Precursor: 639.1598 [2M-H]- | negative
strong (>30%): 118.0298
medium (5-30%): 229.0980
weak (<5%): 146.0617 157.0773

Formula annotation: C15H16N2O4S. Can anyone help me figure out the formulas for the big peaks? 229.0980 C13H13N2O2-, 118.0298 C7H4NO-. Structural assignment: CC(Oc1ccccc1C#N)C(=O)NC1(C(=O)O)CCSC1. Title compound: 3-[2-(2-cyanophenoxy)propanamido]thiolane-3-carboxylic acid. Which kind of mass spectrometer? Bruker timsTOF Pro 2. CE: 60 eV. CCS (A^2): 242.5.
